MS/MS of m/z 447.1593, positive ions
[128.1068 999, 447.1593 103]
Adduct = [M+H]+
Formula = C22H24ClFN4O3
Fragments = 128.1068 C7H14NO+
Class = Diazanaphthalenes / Benzodiazines
Smiles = C(COc1cc2c(Nc3ccc(F)c(Cl)c3)ncnc2cc1OC)CN1CCOCC1
Name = Gefitinib
Instrument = Orbitrap ID-X
Collision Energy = NCE 20%
